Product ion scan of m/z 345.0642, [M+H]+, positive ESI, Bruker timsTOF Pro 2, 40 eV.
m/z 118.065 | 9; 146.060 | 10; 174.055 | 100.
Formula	C17H13ClN2O4
Smiles	O=C1CCc2cc(C(=O)Nc3cc(Cl)cc(C(=O)O)c3)ccc2N1
